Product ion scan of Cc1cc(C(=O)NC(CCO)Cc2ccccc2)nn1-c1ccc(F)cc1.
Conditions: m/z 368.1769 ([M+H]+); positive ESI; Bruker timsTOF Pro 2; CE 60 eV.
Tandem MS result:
91.055/49 = C7H7+,95.030/3 = C6H4F+,103.055/3 = C8H7+,107.030/9,115.055/5 = C9H7+,116.063/11,121.045/4,129.070/7 = C10H9+,131.086/13 = C10H11+,133.033/4,134.041/35,136.056/5,148.056/19,155.061/5,160.043/90 = C9H5FN2+,173.052/4 = C10H6FN2+,174.059/8 = C10H7FN2+,175.066/7 = C10H8FN2+,203.062/100 = C11H8FN2O+
Ion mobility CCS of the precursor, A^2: 189.7
